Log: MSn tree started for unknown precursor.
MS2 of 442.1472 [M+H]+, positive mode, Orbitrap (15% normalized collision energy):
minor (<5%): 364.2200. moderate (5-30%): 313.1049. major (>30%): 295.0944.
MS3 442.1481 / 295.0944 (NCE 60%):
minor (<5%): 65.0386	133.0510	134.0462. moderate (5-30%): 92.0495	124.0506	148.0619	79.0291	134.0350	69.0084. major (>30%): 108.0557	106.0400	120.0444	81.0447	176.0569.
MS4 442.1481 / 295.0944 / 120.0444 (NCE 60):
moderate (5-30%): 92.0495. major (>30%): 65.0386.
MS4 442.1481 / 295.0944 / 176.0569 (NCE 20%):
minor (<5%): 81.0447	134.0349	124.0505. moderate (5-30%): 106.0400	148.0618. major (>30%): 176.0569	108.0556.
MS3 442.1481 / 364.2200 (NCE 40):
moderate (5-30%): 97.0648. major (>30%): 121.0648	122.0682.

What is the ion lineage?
C19H20N7O6+, minus C5H9NO4 gives C14H11N6O2+, minus C7H5N5O gives C7H6NO+
C19H20N7O6+, minus C5H9NO4 gives C14H11N6O2+, minus C7H5NO gives C7H6N5O+
Suggest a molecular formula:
C19H19N7O6
Classification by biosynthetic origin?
Alkaloids / Pseudoalkaloids / pteridine alkaloids
Structure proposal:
Nc1nc(=O)c2nc(CNc3ccc(C(=O)NC(CCC(=O)O)C(=O)O)cc3)cnc2[nH]1
Known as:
2-((4-((2-Amino-4-Oxo-1H-Pteridin-6-Yl)Methylamino)Benzoyl)Amino)Pentanedioic Acid
